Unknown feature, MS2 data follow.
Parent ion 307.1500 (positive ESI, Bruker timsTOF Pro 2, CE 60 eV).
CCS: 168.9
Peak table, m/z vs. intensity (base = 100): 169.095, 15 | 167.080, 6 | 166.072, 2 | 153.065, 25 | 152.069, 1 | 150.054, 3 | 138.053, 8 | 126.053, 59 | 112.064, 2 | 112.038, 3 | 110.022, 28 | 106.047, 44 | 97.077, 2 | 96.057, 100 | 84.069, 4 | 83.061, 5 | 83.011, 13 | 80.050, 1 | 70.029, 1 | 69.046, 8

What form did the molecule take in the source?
[M+H]+
Uncharged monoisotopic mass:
306.1416
State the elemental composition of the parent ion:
C11H18F3N6O+
Note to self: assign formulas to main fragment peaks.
126.053 C4H7F3N+; 110.022 C3H3F3N+; 106.047 C4H6F2N+
Label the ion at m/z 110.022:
C3H3F3N+
Fragment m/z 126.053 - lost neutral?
C7H11N5O
Candidate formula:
C11H17F3N6O
Degrees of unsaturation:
5
Groups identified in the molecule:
tertiary amine, urea, piperazine, trifluoromethyl
Known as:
N-[(1-methyl-1H-1,2,4-triazol-3-yl)methyl]-4-(2,2,2-trifluoroethyl)piperazine-1-carboxamide
Q: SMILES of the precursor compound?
Cn1cnc(CNC(=O)N2CCN(CC(F)(F)F)CC2)n1
